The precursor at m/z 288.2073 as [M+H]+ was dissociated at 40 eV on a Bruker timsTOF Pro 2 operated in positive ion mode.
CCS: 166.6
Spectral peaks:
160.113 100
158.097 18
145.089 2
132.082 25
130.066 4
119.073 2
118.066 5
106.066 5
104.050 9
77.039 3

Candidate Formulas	C17H25N3O (+0.9 ppm), C15H30NO2P (-4.8 ppm), C12H25F4N3 (+5.4 ppm), C16H30ClNO (-5.5 ppm), C10H22FN9 (+6.3 ppm); 7 CHNOPSFCl formulas within 10 ppm
Formula	C17H25N3O
Fragments	160.113 C11H14N+; 158.097 C11H12N+; 132.082 C9H10N+; 130.066 C9H8N+; 118.066 C8H8N+; 106.066 C7H8N+; 104.050 C7H6N+
Diagnostic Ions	77.039 = phenyl
Smiles	CC1(C)CNC(=O)C1NCC1CCCN1c1ccccc1
